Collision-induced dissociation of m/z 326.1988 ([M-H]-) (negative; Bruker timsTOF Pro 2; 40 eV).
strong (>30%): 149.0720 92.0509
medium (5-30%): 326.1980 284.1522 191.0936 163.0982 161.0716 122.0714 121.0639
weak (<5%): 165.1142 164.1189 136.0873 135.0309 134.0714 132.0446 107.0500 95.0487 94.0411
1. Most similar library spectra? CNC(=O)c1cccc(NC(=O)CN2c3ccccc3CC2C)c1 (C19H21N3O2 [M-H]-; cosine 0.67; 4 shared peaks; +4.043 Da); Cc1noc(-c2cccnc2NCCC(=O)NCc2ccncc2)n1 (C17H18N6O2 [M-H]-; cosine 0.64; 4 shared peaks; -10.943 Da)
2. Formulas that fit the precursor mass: C18H25N5O (+0.5 ppm), C15H31F2NO2S (+5.3 ppm), C12H27F2N5O3 (-6.5 ppm), C11H30N5O4P (+7.7 ppm), C10H26FN7O4 (+9.3 ppm); 19 CHNOPSFCl formulas within 10 ppm
3. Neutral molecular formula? C18H25N5O
4. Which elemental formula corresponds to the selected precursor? C18H24N5O-
5. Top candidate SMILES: CC(C)n1cnnc1C1CCCN(CC(=O)Nc2ccccc2)C1
